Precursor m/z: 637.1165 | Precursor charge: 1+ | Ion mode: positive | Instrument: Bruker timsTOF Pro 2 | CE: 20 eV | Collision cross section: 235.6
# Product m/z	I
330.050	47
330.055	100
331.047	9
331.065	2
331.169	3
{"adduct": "[2M+Na]+", "neutral_mass": "307.0627", "formula": "C13H13N3O4S"}
